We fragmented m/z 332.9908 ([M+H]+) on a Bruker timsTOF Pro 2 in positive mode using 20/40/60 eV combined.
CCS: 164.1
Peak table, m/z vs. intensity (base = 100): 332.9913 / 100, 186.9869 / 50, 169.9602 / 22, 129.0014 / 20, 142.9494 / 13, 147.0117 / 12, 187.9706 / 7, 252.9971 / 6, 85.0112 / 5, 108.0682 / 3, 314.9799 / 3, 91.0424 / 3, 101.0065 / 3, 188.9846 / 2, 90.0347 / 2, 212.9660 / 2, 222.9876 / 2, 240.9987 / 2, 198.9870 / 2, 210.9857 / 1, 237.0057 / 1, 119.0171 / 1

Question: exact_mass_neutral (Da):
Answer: 331.9830
Question: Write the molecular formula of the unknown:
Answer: C11H13BrN2O3S
Question: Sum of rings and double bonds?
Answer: 6
Question: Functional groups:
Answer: amide; pyridine; aryl bromide
Question: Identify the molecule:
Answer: N-(5-bromo-6-methylpyridin-2-yl)-1,1-dioxo-1lambda6-thiolane-3-carboxamide
Question: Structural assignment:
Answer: c1cc(NC(=O)C2CCS(=O)(=O)C2)nc(C)c1Br
